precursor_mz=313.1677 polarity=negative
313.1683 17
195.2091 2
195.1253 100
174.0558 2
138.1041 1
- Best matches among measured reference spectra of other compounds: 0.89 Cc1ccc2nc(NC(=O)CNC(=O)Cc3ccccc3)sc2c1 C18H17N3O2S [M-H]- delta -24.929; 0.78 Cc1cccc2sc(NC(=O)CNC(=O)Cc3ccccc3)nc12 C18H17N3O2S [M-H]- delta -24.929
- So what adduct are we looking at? [M-H]-
- Formula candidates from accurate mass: C12H25F3N4S (-0.7 ppm), C14H23FN4O3 (-1.4 ppm), C17H22N4O2 (+2.2 ppm), C10H27FN6S2 (+8.6 ppm), C10H27N4O5P (+9.8 ppm); 27 CHNOPSFCl formulas within 10 ppm
- Formula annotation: C17H22N4O2
- Assigned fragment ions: 195.1253 C9H15N4O-
- What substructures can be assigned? amide; benzene ring; pyrazole
- Top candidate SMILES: CC(C)(C)c1cc(NC(=O)CNC(=O)Cc2ccccc2)[nH]n1
- Which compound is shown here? N-{[(3-tert-butyl-1H-pyrazol-5-yl)carbamoyl]methyl}-2-phenylacetamide
- Instrument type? Bruker timsTOF Pro 2
- CE: 20 eV
- Collision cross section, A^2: 187.5
